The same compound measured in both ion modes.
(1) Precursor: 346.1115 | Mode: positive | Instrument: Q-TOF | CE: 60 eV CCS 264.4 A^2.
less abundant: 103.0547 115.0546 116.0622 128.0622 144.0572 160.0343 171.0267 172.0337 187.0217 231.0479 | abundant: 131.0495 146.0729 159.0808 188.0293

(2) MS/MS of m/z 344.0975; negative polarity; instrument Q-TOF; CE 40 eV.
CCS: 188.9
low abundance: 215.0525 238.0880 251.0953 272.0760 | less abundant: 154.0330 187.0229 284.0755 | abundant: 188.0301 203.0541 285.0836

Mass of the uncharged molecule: 345.1042 from 346.1115 as [M+H]+; 345.1048 from 344.0975 as [M-H]-.
Formula: C18H19NO4S
Fragments: from the [M+H]+ precursor, 231.0479 C13H11O2S+, 188.0293 C11H8OS+, 172.0337 C11H8S+, 171.0267 C11H7S+, 160.0343 C10H8S+
Smiles: COc1ccc(-c2cc(C(=O)N3CCCC3C(=O)O)sc2C)cc1
Name: (2R)-1-[4-(4-methoxyphenyl)-5-methylthiophene-2-carbonyl]pyrrolidine-2-carboxylic acid
